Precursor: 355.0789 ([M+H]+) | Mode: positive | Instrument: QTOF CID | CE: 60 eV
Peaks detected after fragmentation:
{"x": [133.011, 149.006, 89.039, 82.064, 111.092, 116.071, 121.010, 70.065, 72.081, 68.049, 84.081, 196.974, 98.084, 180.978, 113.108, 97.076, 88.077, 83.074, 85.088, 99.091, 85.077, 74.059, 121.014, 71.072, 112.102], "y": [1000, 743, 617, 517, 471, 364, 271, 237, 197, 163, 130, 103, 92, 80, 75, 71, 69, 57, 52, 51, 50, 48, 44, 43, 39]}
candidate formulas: C15H18N2O4S2 (+2.3 ppm), C11H18N2O9S (-4.7 ppm), C12H16F2N2O6S (+5.4 ppm), C14H21Cl2FN2OS (-5.5 ppm), C10H16F2N6O2S2 (-7.9 ppm); 138 CHNOPSFCl formulas within 10 ppm
formula: C15H18N2O4S2
precursor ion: C15H19N2O4S2+
smiles: O=C(O)CN1CCCN(S(=O)(=O)c2csc3ccccc23)CC1
